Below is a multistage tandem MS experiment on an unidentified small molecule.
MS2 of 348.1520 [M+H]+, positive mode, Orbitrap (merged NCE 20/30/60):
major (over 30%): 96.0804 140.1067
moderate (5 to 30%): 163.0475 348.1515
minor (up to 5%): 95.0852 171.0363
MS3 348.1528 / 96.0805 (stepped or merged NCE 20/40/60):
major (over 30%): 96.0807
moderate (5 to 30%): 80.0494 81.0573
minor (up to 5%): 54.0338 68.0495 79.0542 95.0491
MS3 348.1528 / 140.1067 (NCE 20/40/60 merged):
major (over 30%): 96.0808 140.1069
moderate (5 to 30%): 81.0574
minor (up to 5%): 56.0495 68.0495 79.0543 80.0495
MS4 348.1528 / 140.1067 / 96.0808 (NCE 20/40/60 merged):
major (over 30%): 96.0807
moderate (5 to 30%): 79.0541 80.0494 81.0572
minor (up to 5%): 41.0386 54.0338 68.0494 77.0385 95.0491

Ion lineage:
C15H21F3N3O3+, minus C9H11F3N2O3 gives C6H10N+
C15H21F3N3O3+, minus C7H7F3N2O2 gives C8H14NO+, minus C2H4O gives C6H10N+
FORMULA: C15H20F3N3O3
SMILES: Cn1nc(C(F)(F)F)cc1CC(=O)N1CCCC(CCC(=O)O)C1
